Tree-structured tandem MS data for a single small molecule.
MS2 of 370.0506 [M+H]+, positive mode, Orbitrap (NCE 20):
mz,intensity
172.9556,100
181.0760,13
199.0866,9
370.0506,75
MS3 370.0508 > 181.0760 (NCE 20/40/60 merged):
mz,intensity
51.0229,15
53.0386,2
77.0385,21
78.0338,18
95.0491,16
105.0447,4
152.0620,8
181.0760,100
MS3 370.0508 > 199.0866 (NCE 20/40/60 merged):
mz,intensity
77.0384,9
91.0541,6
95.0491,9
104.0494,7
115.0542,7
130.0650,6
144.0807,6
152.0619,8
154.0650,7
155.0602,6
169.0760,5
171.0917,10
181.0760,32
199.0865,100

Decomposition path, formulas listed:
C19H14Cl2N3O+ -(C7H5Cl2NO)-> C12H9N2+
FORMULA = C19H13Cl2N3O
SMILES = c1ccccc1C(=NNC(=O)c1ccc(Cl)cc1Cl)c1cccnc1
